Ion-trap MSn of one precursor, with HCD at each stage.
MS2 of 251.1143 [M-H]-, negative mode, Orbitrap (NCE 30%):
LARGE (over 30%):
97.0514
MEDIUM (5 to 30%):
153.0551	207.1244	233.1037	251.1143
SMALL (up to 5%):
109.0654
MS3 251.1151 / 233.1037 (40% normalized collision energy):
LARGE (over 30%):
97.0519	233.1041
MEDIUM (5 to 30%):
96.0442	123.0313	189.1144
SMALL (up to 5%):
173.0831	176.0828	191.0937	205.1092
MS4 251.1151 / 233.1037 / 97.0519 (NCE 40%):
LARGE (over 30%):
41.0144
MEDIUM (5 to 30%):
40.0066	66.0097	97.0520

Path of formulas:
C11H15N4O3-, minus H2O gives C11H13N4O2-, minus C8H8O2 gives C3H5N4-
1. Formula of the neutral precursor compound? C11H16N4O3
2. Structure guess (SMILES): Cc1nc(NC(=O)C2CCCC(C(=O)O)C2)n[nH]1
